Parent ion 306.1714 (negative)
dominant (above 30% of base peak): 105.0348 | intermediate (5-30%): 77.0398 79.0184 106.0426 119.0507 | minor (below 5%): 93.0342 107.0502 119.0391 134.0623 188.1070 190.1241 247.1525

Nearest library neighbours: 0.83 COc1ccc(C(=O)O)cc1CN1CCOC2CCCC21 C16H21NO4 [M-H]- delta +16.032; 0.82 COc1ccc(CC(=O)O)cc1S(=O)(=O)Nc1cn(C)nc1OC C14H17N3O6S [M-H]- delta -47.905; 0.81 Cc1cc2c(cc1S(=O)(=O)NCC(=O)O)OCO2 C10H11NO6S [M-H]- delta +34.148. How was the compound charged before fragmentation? [M-H]-. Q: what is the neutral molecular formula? C17H25NO4. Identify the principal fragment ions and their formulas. 106.0426 C7H6O-, 105.0348 C7H5O-, 77.0398 C6H5-. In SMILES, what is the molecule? COc1ccc(C(=O)O)cc1CN1CCCOC(C(C)C)C1. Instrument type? Bruker timsTOF Pro 2. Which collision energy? 60 eV. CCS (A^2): 183.5.
